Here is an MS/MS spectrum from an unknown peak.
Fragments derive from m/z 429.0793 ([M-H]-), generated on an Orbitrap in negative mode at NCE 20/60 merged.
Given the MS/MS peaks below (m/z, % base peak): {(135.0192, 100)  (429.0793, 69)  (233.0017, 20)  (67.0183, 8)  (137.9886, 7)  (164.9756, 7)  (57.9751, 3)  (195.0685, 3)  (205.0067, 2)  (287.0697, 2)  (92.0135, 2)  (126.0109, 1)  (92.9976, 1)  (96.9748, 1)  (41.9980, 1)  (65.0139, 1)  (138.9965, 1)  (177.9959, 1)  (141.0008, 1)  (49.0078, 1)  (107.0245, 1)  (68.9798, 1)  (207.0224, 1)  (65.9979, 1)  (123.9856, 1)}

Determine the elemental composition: C20H19ClN4O3S. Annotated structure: O=C(Nc1nc(CC(=O)N2CCN(c3cccc(Cl)c3)CC2)cs1)c1ccco1.
